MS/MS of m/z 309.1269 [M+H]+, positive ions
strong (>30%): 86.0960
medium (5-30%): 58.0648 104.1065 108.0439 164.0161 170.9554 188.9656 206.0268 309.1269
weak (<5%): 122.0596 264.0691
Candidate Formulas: C15H20N2O3S (+0.5 ppm), C16H13FN6 (+3.4 ppm), C10H20F4N2O2S (+4.7 ppm), C12H18F6O2 (-4.8 ppm); 20 CHNOPSFCl formulas within 5 ppm
Formula: C15H20N2O3S
Precursor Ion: C15H21N2O3S+
Fragments: 206.0268 C10H8NO2S+; 86.0960 C5H12N+; 58.0648 C3H8N+
Smiles: CCOC(=O)c1ccc(NC(=S)N2CCC(O)CC2)cc1
Instrument: Orbitrap ID-X
Collision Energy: NCE 30%
